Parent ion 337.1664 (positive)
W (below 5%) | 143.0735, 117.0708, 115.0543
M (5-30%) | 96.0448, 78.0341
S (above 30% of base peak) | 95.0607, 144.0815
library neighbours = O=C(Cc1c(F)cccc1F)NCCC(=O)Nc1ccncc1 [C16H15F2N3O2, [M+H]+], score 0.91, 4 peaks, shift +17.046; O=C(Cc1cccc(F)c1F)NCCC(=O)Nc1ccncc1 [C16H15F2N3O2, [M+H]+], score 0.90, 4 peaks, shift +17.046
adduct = [M+H]+
formula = C19H20N4O2
rdbe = 12
smiles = Cc1cn(CC(=O)NCCC(=O)Nc2ccncc2)c2ccccc12
name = 3-[2-(3-methyl-1H-indol-1-yl)acetamido]-N-(pyridin-4-yl)propanamide
instrument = Bruker timsTOF Pro 2
collision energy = 60 eV
ccs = 179.8
